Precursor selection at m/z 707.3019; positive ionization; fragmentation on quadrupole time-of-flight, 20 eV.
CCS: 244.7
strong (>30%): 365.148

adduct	[2M+Na]+
neutral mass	342.1580
formula	C19H22N2O4
fragments	365.148 C19H22N2NaO4+
